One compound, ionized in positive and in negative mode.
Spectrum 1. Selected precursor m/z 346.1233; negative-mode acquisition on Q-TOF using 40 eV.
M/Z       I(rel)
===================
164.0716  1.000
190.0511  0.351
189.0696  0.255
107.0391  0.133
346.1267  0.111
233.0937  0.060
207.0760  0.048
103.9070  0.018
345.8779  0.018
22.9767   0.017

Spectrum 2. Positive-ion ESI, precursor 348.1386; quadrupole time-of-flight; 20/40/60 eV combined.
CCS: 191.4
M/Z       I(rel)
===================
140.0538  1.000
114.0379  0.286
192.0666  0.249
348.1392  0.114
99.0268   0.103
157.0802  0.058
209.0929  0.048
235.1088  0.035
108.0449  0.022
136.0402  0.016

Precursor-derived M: 347.1306 from 346.1233 as [M-H]-; 347.1313 from 348.1386 as [M+H]+.
Chemical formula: C17H21N3O3S. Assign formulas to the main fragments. from the [M-H]- precursor, 233.0937 C12H13N2O3-, 207.0760 C10H11N2O3-, 190.0511 C10H8NO3-, 164.0716 C9H10NO2-, 107.0391 C6H5NO-. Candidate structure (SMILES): C(C)C(=O)Nc1ccc(O)c(C(=O)NC(C)c2sc(C)nc2C)c1.
